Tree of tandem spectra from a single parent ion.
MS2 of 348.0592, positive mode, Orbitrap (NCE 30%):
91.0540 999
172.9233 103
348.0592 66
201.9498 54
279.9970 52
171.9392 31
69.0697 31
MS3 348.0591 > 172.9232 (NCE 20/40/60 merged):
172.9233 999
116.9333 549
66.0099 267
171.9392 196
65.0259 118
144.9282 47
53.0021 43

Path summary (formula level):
C17H19BrNO2+ -(C12H17N)-> C5H2BrO2+
Adduct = [M+H]+
Formula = C17H18BrNO2
Smiles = c1cc(Br)oc1C(=O)N(Cc1ccccc1)CC1CCC1
